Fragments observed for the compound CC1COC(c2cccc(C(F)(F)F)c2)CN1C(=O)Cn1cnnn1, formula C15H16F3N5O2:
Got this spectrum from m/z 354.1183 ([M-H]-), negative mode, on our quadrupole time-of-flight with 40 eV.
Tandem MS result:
# Product m/z	I(rel)
187.038	100
145.027	79
159.041	6
72.010	6
175.037	6
169.025	3
155.031	3
185.020	3
175.047	2
127.038	2
CCS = 185.5
